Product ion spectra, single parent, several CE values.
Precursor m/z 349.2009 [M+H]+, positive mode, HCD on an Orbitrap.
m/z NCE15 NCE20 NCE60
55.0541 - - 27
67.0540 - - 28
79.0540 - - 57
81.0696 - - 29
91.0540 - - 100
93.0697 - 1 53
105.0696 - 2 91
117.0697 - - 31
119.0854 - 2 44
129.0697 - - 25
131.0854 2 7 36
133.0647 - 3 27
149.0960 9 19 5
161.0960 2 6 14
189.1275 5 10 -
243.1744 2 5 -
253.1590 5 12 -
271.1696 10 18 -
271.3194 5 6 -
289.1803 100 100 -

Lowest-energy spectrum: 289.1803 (C18H25O3+) on top. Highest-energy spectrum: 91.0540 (C7H7+) on top.
Assign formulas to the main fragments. 289.1803 C18H25O3+, 271.1696 C18H23O2+, 253.1590 C18H21O+, 161.0960 C11H13O+, 149.0960 C10H13O+, 133.0647 C9H9O+, 131.0854 C10H11+, 129.0697 C10H9+
Provide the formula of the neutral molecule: C20H28O5
Tentative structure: CCC=CCC1C(=O)C=CC1(CCCCC1CCC(=O)O1)OC(C)=O
Can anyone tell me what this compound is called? 2(3H)-Furanone, 5-[4-[1-(acetyloxy)-4-oxo-5-[(2Z)-2-penten-1-yl]-2-cyclopenten-1-yl]butyl]dihydro-
